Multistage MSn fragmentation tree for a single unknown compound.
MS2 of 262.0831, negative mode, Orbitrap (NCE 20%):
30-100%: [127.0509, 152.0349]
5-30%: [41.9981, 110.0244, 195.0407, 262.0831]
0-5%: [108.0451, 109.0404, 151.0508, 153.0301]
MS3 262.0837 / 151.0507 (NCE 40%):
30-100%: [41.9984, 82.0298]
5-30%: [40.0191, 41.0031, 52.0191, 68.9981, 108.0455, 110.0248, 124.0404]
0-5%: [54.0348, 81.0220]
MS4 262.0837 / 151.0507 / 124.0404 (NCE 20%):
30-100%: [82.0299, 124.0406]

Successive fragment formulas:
C12H12N3O4-, minus C5H5NO2 gives C7H7N2O2-, minus CHN gives C6H6NO2-
adduct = [M-H]-
formula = C12H13N3O4
name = 3-cyclopropyl-N-(2,6-dioxopiperidin-3-yl)-1,2-oxazole-4-carboxamide
smiles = O=C1CCC(NC(=O)c2conc2C2CC2)C(=O)N1
